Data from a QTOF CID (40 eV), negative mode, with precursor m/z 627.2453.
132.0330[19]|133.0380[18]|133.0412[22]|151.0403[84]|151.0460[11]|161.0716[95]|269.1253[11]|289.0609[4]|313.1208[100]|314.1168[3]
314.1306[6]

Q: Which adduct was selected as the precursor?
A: [2M-H]-
Q: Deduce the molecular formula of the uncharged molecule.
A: C17H18N2O4
Q: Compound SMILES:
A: CCOc1ccc(C#N)cc1NC(=O)C1CC=CCC1C(=O)O
